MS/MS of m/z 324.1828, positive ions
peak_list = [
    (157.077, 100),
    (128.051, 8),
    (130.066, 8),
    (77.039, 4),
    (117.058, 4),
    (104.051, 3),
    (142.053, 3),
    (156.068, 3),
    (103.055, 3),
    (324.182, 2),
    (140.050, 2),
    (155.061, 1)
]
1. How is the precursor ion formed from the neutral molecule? [M+H]+
2. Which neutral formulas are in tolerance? C18H21N5O (+2.8 ppm), C13H27FN3O3P (-5.8 ppm), C12H26ClN5O3 (+9.6 ppm); 21 CHNOPSFCl formulas within 10 ppm
3. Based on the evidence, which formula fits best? C18H21N5O
4. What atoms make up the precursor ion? C18H22N5O+
5. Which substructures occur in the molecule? benzene ring, pyrazole
6. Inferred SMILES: c1ccc(-n2cc(Cn3nccc3NC3CCCOC3)cn2)cc1
7. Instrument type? Bruker timsTOF Pro 2
8. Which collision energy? 20/40/60 eV combined
9. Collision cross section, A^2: 180.8
